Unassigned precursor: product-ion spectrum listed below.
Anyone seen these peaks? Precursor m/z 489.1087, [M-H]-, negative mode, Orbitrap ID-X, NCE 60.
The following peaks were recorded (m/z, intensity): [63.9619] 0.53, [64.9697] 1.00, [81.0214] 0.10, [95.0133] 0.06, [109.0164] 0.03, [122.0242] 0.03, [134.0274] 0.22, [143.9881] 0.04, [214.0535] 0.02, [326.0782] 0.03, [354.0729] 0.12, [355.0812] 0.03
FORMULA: C24H21F3N2O4S
SMILES: c1cc(-c2cccc(C(F)(F)F)c2)ccc1C(=O)Cn1cc(S(=O)(=O)N2CCCC2)ccc1=O
NAME: TBOPP
